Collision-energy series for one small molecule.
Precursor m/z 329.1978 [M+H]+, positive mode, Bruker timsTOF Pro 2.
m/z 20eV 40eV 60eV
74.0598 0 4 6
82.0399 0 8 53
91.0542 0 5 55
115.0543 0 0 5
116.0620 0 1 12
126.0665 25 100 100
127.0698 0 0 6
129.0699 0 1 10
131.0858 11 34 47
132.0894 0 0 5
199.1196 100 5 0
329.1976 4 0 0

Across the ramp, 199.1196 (C8H15N4O2+) is the base peak at the low end and 126.0665 (C5H8N3O+) at the high end.
Formula	C18H24N4O2
Smiles	C(c1nnc2n1CCOC2)N(CCO)C1CCCc2ccccc21
